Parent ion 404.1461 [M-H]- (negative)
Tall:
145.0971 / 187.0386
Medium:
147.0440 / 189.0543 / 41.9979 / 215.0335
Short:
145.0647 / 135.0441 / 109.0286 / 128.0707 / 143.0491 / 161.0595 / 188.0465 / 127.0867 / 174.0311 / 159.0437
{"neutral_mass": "405.1536", "formula": "C19H23N3O7", "fragments": "41.9979 CNO-", "diagnostic_ions": "41.9979 = cyanate", "rdbe": "10", "class": "Carboxylic acids and derivatives", "groups": "carboxylic acid, amide, phenol, urea, benzene ring", "smiles": "Cc1c(CC(=O)NC(CCCCNC(N)=O)C(=O)O)c(=O)oc2cc(O)ccc12", "name": "EiM07-28582", "instrument": "Orbitrap ID-X", "collision_energy": "NCE 60"}
